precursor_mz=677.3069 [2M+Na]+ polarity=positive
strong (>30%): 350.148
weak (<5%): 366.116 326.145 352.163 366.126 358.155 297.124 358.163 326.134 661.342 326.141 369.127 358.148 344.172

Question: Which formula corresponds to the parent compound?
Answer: C18H21N3O3
Question: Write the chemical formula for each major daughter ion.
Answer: 350.148 C18H21N3NaO3+
Question: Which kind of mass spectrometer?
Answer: Bruker timsTOF Pro 2
Question: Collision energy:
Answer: stepped 20/40/60 eV
Question: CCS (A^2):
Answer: 258.3
